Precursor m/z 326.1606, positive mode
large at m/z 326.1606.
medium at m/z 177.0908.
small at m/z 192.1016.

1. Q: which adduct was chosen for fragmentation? [M+H]+
2. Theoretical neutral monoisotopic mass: 325.1539
3. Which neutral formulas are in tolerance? C12H20ClN9 (+0.9 ppm), C17H19N5O2 (-1.7 ppm), C16H23NO6 (+2.4 ppm), C14H25F2NO3S (+3.1 ppm); 15 CHNOPSFCl formulas within 5 ppm
4. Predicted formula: C17H19N5O2
5. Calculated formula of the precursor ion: C17H20N5O2+
6. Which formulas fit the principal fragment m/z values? 177.0908 C11H13O2+
7. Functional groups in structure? methoxy, benzene ring
8. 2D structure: c1(OC)cc2c(cc1OC)CN(c1nccn3c(C)nnc13)CC2
9. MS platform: Orbitrap ID-X
10. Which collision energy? 20% (normalized)
